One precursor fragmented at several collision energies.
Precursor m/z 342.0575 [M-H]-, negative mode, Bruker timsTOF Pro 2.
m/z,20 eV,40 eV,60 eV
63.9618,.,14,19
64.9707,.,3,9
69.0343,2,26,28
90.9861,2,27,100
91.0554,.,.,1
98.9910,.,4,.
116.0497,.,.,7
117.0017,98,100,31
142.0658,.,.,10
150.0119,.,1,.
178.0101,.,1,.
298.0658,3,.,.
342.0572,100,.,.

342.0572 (C15H17ClNO4S-) dominates at low energy and 90.9861 (C2H3O2S-) at high energy.
Which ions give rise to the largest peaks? 142.0658 C10H8N-, 117.0017 C4H5O2S-, 90.9861 C2H3O2S-, 63.9618 O2S-. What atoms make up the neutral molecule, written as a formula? C15H18ClNO4S. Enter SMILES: O=C(O)c1cccc(Cl)c1CN(C1CC1)C1CCS(=O)(=O)C1. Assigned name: 3-chloro-2-{[cyclopropyl(1,1-dioxo-1lambda6-thiolan-3-yl)amino]methyl}benzoic acid.
